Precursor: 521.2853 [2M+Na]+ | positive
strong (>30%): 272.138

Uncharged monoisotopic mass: 249.1477
Determine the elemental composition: C13H19N3O2
Give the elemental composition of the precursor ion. C26H38N6NaO4+
Instrument: Bruker timsTOF Pro 2
CE: stepped 20/40/60 eV
CCS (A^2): 232.1
